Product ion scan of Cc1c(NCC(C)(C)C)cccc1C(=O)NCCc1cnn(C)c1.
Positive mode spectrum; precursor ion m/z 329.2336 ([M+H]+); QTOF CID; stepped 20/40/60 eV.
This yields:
|| mz || I(rel) || Ion ||
|| 77.039 || 0.03 || C6H5+ ||
|| 79.055 || 0.04 ||  ||
|| 106.066 || 0.15 || C7H8N+ ||
|| 108.081 || 0.06 || C7H10N+ ||
|| 109.077 || 0.14 || C6H9N2+ ||
|| 120.081 || 0.07 || C8H10N+ ||
|| 134.060 || 0.15 || C8H8NO+ ||
|| 161.120 || 0.02 || C11H15N+ ||
|| 176.144 || 0.09 || C12H18N+ ||
|| 178.159 || 0.04 || C12H20N+ ||
|| 204.139 || 1.00 || C13H18NO+ ||
|| 329.234 || 0.14 || C19H29N4O+ ||
CCS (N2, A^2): 193.0
